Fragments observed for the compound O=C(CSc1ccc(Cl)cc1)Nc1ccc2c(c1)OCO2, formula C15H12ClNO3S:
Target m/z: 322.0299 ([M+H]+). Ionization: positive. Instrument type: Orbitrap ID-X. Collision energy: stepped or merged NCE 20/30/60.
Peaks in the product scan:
Ion m/z	int (%)
322.030	7
179.058	3
156.987	35
138.055	100
137.047	6
135.044	6
108.044	11
80.049	17
44.979	21
